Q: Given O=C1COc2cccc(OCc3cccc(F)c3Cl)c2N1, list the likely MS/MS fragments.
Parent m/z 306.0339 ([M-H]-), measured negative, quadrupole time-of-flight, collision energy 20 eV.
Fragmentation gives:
big peaks [>30%]: 163.028 [C8H5NO3-] / 306.035 [C15H10ClFNO3-]
mid-size peaks [5-30%]: 135.027 / 162.019 [C8H4NO3-]
CCS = 166.2
